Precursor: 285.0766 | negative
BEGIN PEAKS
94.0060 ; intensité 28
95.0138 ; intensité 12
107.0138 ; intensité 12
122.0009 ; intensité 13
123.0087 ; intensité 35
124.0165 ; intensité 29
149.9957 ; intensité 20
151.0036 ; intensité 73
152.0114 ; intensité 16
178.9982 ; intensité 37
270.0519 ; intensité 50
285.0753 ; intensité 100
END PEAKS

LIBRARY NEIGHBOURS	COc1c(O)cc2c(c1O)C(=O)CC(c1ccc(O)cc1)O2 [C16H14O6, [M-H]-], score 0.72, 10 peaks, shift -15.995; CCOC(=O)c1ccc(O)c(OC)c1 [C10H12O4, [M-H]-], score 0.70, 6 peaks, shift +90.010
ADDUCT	[M-H]-
FORMULA	C16H14O5
FRAGMENTS	270.0519 C15H10O5-; 178.9982 C8H3O5-; 151.0036 C7H3O4-; 124.0165 C6H4O3-; 123.0087 C6H3O3-
CLASS	Phenylpropanoids and polyketides > Flavonoids > O-methylated flavonoids
NP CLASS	Shikimates and Phenylpropanoids > Flavonoids
SMILES	OC1C(=O)c2cc(OC)c(O)cc2OC1c1ccccc1
NAME	7-Hydroxy-6-methoxydihydroflavonol
INSTRUMENT	Orbitrap ID-X, MSn scans merged into one pseudo-MS2
COLLISION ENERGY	NCE 20/30/40/45/60 merged
